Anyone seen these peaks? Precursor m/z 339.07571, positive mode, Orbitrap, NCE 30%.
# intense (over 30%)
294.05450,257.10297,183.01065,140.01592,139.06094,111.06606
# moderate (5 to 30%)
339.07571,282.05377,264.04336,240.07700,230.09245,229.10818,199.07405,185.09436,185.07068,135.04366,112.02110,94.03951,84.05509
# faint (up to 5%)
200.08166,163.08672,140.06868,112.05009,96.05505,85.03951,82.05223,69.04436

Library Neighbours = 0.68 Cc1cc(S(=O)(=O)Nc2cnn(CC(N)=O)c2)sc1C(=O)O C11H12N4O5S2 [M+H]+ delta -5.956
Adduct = [M+H]+
Neutral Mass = 338.0685
Formula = C13H14N4O5S
Precursor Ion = C13H15N4O5S+
Neutral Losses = CH3NO (formamide (or NH3 + CO)) to 294.05450
Smiles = Cc1cc(S(=O)(=O)Nc2cnn(CC(N)=O)c2)ccc1C(=O)O
